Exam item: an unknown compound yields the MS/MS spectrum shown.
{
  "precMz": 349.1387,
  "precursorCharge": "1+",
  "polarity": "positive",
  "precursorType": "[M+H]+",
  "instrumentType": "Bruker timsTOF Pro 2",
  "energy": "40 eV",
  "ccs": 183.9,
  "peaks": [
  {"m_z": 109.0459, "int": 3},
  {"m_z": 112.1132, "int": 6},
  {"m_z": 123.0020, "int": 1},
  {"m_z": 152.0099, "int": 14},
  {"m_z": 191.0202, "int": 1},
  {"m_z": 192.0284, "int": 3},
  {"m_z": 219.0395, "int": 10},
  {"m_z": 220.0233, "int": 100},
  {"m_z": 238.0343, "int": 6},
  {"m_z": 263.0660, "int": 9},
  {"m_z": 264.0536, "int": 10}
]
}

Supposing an [M+H]+ ion, M works out to 349.1387 - 1.0073 = 348.1314 Da.
Mass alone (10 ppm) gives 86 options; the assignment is C18H21FN2O2S, error +1.9 ppm, RDBE 9.
Breaking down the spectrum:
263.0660 C13H12FN2OS+, loss of C5H10O
220.0233 C11H7FNOS+, loss of C7H15NO
219.0395 C11H8FN2S+, loss of C7H14O2
112.1132 C7H14N+, loss of C11H8FNO2S
Bond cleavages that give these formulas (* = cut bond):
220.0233 *C(=O)c1csc(Cc2cccc(F)c2)n1
Hence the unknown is CC1N(C(=O)c2csc(Cc3cccc(F)c3)n2)CCOC1(C)C, corresponding to C18H21FN2O2S.
